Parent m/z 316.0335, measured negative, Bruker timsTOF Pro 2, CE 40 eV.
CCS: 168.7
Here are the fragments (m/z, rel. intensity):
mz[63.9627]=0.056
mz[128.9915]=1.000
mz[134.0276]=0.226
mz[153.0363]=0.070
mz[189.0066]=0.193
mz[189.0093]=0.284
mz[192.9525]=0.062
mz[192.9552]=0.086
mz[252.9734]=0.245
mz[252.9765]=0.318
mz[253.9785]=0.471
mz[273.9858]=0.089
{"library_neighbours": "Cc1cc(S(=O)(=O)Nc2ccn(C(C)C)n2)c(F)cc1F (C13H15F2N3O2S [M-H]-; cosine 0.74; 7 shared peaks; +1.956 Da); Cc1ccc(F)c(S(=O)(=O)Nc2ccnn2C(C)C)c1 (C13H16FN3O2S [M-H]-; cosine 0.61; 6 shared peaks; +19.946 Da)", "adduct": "[M-H]-", "neutral_mass": "317.0401", "formula": "C12H13ClFN3O2S", "fragments": "273.9858 C9H6ClFN3O2S-, 253.9785 C9H5ClN3O2S-, 252.9734 C9H4ClN3O2S-, 192.9552 C6H3ClFO2S-, 128.9915 C6H3ClF-, 63.9627 O2S-", "rdbe": "7", "smiles": "CC(C)n1ccc(NS(=O)(=O)c2cccc(Cl)c2F)n1"}
